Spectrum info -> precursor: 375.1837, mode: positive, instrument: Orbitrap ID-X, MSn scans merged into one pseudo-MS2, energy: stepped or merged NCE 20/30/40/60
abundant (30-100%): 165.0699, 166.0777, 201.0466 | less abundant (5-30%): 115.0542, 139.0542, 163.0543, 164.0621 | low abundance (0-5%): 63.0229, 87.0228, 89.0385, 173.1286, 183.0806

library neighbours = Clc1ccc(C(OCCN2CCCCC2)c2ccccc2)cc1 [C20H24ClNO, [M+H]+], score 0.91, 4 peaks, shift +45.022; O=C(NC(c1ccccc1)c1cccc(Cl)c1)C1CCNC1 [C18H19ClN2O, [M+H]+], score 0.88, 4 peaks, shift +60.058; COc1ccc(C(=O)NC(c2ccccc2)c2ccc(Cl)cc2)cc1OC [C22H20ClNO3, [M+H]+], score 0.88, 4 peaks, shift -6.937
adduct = [M+H]+
formula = C21H27ClN2O2
precursor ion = C21H28ClN2O2+
fragments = 201.0466 C13H10Cl+, 166.0777 C13H10+, 165.0699 C13H9+, 164.0621 C13H8+, 163.0543 C13H7+, 115.0542 C9H7+
smiles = OCCOCCN1CCN(C(c2ccccc2)c2ccc(Cl)cc2)CC1
name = hydroxyzine
